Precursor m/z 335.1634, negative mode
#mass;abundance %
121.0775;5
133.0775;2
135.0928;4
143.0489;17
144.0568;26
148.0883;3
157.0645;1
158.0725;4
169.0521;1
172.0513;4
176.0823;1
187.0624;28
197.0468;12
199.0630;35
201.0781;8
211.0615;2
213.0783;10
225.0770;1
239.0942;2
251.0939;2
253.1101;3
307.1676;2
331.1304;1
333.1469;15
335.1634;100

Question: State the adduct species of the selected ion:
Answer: [M-H]-
Question: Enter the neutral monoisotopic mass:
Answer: 336.1699
Question: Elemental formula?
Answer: C18H20N6O
Question: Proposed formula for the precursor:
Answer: C18H19N6O-
Question: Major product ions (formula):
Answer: 199.0630 C10H7N4O-, 187.0624 C9H7N4O-, 144.0568 C8H6N3-
Question: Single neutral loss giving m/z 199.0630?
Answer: C8H12N2
Question: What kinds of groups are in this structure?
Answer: amide; benzene ring; piperidine; pyrazole
Question: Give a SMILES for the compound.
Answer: Cn1nccc1C1CCCN(C(=O)c2cccc(-c3ncn[nH]3)c2)C1
Question: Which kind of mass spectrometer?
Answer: Bruker timsTOF Pro 2
Question: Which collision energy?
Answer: 40 eV
Question: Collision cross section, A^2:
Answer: 180.5
